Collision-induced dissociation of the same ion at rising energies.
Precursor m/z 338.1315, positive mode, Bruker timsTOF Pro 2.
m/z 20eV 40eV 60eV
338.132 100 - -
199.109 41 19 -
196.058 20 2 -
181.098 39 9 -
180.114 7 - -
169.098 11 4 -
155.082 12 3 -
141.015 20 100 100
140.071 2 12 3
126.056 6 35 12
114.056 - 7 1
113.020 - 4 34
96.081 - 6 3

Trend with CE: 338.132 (C16H18F2N3O3+) dominant early, 141.015 (C7H3F2O+) dominant late.
ADDUCT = [M+H]+
FRAGMENTS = 196.058 C10H8F2NO+, 141.015 C7H3F2O+, 113.020 C6H3F2+
FORMULA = C16H17F2N3O3
SMILES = C1C(N2CC(C(=O)NC)CC2=O)CN1C(=O)c1ccc(F)cc1F
